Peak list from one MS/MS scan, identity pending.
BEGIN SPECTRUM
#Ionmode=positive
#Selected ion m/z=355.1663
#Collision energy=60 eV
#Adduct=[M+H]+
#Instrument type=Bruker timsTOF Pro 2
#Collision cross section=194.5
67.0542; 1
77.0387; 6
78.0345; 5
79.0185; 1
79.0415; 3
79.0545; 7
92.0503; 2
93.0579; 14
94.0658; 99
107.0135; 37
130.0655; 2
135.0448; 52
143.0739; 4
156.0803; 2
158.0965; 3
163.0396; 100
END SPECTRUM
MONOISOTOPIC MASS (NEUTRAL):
354.1580
Elemental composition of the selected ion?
C20H23N2O4+
For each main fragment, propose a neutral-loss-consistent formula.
163.0396 C9H7O3+, 135.0448 C8H7O2+, 107.0135 C6H3O2+, 94.0658 C6H8N+, 93.0579 C6H7N+, 79.0545 C6H7+, 78.0345 C5H4N+, 77.0387 C6H5+
Product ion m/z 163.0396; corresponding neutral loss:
C11H16N2O
Best-fit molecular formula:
C20H22N2O4
Structure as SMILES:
c1cc2c(cc1C(=O)N1CCC(O)(Cc3ccncc3)CC1)OCCO2
